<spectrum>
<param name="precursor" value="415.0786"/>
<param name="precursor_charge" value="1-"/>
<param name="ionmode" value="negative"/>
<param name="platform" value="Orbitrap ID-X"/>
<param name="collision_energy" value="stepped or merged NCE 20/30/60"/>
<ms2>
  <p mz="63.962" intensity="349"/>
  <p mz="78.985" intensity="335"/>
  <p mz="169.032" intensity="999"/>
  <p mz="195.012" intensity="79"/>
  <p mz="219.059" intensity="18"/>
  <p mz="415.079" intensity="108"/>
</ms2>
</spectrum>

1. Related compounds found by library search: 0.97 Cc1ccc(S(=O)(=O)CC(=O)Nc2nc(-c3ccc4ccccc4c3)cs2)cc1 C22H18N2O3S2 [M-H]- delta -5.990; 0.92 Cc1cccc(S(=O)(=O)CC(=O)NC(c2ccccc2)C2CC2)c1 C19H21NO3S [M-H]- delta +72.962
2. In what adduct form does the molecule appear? [M-H]-
3. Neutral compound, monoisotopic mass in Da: 416.0864
4. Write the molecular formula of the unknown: C20H20N2O4S2
5. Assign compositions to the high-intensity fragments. 195.012 C9H7O3S-, 169.032 C8H9O2S-, 78.985 CH3O2S-, 63.962 O2S-
6. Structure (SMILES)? COc1ccc(-c2nc(NC(=O)CS(=O)(=O)c3ccc(C)cc3)sc2C)cc1
